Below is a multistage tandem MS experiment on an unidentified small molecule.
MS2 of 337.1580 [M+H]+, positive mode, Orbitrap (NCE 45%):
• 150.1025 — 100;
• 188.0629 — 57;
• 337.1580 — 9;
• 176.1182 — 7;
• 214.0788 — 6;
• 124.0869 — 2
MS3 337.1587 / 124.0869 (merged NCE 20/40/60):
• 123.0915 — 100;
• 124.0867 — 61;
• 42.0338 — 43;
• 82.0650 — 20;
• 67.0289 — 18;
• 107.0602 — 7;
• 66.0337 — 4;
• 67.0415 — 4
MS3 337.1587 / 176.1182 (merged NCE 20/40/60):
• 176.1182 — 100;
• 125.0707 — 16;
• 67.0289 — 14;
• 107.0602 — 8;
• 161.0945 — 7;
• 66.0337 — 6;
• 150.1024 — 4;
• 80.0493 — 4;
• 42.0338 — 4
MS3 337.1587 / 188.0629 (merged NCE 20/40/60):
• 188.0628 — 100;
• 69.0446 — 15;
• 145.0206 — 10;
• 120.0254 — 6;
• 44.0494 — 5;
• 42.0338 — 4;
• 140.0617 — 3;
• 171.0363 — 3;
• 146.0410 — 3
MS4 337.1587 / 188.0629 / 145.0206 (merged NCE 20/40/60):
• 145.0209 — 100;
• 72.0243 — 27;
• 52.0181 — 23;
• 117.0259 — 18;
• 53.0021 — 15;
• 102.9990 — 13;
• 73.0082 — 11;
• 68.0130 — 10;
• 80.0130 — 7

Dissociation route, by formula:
C15H19F2N6O+, minus C9H9F2N3O gives C6H10N3+
C15H19F2N6O+, minus C5H5F2N3O gives C10H14N3+
C15H19F2N6O+, minus C8H11N3 gives C7H8F2N3O+, minus C2H5N gives C5H3F2N2O+
{"formula": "C15H18F2N6O", "name": "6-(difluoromethyl)-2-[4-(4,6-dimethylpyrimidin-2-yl)piperazin-1-yl]-3,4-dihydropyrimidin-4-one", "smiles": "Cc1cc(C)nc(N2CCN(c3nc(C(F)F)cc(=O)[nH]3)CC2)n1"}
